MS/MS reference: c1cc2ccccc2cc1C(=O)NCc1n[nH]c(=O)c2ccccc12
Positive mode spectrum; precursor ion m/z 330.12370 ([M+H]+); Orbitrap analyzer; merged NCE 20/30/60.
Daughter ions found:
330.12424 | 38 <C20H16N3O2+>
155.06070 | 18
155.04886 | 100 <C11H7O+>
145.06448 | 15
123.04352 | 7
